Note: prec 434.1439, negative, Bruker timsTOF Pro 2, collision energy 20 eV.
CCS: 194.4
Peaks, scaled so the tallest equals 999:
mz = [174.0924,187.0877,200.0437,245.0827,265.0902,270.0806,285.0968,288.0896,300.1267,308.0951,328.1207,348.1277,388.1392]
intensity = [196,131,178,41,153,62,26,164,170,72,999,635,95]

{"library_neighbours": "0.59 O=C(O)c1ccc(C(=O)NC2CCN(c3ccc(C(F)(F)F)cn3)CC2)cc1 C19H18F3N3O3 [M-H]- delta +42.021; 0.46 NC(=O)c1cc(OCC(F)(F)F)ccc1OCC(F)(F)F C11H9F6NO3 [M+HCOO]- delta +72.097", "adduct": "[M+HCOO]-", "candidate_formulas": "C19H18F3N5O (-1.7 ppm), C14H24N5O6P (-1.9 ppm), C10H28N7O3PS2 (+6.2 ppm), C13H29ClN3O6P (-6.6 ppm); 105 CHNOPSFCl formulas within 10 ppm", "formula": "C19H18F3N5O", "fragments": "388.1392 C19H17F3N5O-, 328.1207 C19H14N5O-, 200.0437 C8H5F3N3-, 187.0877 C11H11N2O-, 174.0924 C11H12NO-", "smiles": "O=C(NC1CC1)C(NCc1nnc2ccc(C(F)(F)F)cn12)c1ccccc1"}
